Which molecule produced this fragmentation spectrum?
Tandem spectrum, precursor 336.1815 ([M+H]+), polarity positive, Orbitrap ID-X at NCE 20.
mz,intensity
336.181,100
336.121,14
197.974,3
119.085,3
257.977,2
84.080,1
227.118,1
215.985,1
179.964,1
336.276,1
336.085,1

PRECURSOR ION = C19H22N5O+
FORMULA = C19H21N5O
GROUPS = benzene ring, pyrimidine
SMILES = CCc1ccc2nc(Nc3nc(=O)c4c([nH]3)CCCC4)nc(C)c2c1
